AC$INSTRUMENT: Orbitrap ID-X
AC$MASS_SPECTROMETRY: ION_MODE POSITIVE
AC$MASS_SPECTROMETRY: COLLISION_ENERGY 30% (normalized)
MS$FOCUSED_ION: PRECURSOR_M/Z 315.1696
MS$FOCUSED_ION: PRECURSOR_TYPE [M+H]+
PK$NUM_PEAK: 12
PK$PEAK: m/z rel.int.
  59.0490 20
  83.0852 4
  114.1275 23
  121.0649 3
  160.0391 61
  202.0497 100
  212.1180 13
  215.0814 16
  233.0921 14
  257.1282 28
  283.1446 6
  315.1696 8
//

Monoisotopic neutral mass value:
314.1630
Any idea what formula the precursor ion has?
C18H23N2O3+
For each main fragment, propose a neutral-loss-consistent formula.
283.1446 C17H19N2O2+, 257.1282 C15H17N2O2+, 233.0921 C12H13N2O3+, 215.0814 C12H11N2O2+, 202.0497 C11H8NO3+, 160.0391 C9H6NO2+, 114.1275 C7H16N+, 59.0490 C3H7O+
Which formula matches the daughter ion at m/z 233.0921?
C12H13N2O3+
Seeing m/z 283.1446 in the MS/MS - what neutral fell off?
CH4O
Neutral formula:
C18H22N2O3
What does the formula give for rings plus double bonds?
9
Q: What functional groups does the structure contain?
amide, imide, benzene ring
Identify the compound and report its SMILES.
CN(C(=O)CCN1C(=O)c2ccccc2C1=O)C1CCCCC1
Library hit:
N-cyclohexyl-3-(1,3-dioxo-1,3-dihydro-2H-isoindol-2-yl)-N-methylpropanamide
